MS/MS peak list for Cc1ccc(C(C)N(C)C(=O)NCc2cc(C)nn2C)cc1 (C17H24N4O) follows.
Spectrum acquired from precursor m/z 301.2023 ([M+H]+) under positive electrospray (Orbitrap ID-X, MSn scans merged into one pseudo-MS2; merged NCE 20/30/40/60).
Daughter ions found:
[56.0130, 43]
[56.0494, 5]
[65.0385, 13]
[77.0385, 9]
[78.0464, 5]
[91.0542, 32]
[95.0491, 7]
[97.0760, 37]
[103.0542, 7]
[104.0620, 7]
[109.0760, 37]
[115.0542, 11]
[117.0698, 10]
[119.0855, 66]
[152.0819, 100]
[301.2029, 17]
